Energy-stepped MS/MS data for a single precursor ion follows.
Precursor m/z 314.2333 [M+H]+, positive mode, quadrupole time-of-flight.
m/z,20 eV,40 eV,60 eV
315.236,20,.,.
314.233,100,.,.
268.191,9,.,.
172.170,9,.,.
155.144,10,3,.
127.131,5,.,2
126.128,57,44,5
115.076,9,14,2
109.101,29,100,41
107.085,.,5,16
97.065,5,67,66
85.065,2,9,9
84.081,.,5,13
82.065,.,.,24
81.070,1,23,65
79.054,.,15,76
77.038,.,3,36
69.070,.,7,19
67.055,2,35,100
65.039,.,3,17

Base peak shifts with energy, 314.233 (C17H32NO4+) first, then 67.055 (C5H7+) at the top of the ramp.
fragments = 155.144 C10H19O+, 126.128 C8H16N+, 115.076 C6H11O2+, 109.101 C8H13+, 107.085 C8H11+, 97.065 C6H9O+, 84.081 C5H10N+, 82.065 C5H8N+
formula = C17H31NO4
smiles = CCOC1CC(NC(=O)C2(CO)CCOCC2)C1(CC)CC
